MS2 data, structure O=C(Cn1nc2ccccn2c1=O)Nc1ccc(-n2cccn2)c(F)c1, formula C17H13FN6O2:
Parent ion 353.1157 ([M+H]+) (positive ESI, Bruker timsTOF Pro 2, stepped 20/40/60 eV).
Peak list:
• 353.116; 46 [C17H14FN6O2+]
• 204.057; 11 [C10H7FN3O+]
• 190.078; 5 [C10H9FN3+]
• 178.079; 8 [C9H9FN3+]
• 176.046; 4 [C8H6N3O2+]
• 148.051; 100
• 121.039; 3
• 120.032; 6
• 105.045; 5
• 95.060; 3
• 92.037; 4
• 78.034; 45
